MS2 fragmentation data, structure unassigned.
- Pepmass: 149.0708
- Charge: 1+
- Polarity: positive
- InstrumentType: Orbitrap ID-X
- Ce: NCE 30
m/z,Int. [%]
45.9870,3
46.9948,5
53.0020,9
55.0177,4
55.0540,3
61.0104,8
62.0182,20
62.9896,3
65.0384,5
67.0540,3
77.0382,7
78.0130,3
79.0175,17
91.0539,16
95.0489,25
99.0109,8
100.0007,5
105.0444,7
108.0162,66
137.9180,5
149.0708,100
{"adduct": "[M+H-H2O]+", "formula": "C8H10N2O2", "groups": "carboxylic acid; pyrazole", "smiles": "O=C(O)c1cc2n(n1)CCCC2", "name": "4,5,6,7-Tetrahydropyrazolo[1,5-a]pyridine-2-carboxylic acid"}
